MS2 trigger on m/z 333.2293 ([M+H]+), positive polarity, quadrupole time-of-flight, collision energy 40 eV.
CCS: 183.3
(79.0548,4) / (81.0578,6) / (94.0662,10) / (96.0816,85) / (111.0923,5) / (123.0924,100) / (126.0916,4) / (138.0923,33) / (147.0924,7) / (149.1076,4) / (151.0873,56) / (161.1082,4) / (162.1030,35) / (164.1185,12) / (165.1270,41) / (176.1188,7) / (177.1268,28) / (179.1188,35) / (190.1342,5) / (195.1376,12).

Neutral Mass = 332.2212
Candidate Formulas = C18H28N4O2 (+2.4 ppm), C18H36OS2 (+3.8 ppm), C13H29ClN8 (+5.0 ppm), C13H28F4N4O (+6.3 ppm), C13H26F2N8 (-8.5 ppm); 15 CHNOPSFCl formulas within 10 ppm
Formula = C18H28N4O2
Smiles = Cc1nn(C)c(C)c1C1OCCC1NCc1ncc(C(C)(C)C)o1
